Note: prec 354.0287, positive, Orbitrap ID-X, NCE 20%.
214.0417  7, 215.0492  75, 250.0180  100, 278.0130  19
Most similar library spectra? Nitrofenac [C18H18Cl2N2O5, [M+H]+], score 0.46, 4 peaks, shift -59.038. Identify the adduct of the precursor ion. [M+H]+. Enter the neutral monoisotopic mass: 353.0222. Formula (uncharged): C16H13Cl2NO4. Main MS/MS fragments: 278.0130 C14H10Cl2NO+; 250.0180 C13H10Cl2N+; 214.0417 C13H9ClN+. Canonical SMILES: O=C(O)COC(=O)Cc1ccccc1Nc1c(Cl)cccc1Cl. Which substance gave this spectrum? Aceclofenac.
